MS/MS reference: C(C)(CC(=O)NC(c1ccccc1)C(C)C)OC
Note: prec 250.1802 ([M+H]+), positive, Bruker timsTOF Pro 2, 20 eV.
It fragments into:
91.055/100; 133.102/98; 118.087/20; 101.061/18; 105.071/9; 86.061/6
